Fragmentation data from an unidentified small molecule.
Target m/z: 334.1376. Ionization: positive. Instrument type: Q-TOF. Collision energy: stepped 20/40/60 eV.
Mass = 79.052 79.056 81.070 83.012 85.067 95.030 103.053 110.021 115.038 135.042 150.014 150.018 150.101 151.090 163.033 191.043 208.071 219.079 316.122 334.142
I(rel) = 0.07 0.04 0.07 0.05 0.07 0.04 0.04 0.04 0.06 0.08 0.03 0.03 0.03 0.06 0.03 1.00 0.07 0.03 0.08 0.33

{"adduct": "[M+H]+", "formula": "C14H18F3N3O3", "name": "3-{3-[3-methyl-1-(2,2,2-trifluoroethyl)-1H-pyrazole-4-amido]cyclobutyl}propanoic acid", "smiles": "Cc1nn(CC(F)(F)F)cc1C(=O)NC1CC(CCC(=O)O)C1"}
